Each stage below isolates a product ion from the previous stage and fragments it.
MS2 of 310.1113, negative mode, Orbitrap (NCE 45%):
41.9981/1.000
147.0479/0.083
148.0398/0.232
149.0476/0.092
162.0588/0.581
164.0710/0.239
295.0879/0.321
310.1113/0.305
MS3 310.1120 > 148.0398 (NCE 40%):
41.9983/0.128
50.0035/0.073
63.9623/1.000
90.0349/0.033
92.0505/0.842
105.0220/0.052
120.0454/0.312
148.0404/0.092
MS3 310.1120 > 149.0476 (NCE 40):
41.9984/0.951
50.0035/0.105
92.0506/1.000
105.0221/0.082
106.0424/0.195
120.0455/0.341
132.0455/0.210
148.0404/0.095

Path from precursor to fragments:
C15H20NO4S- -(C7H14O2S)-> C8H6NO2-
C15H20NO4S- -(C7H13O2S)-> C8H7NO2-
adduct: [M-H]-
formula: C15H21NO4S
smiles: Cc1cc(OC)ccc1C(=O)NS(=O)(=O)C1CCCCC1
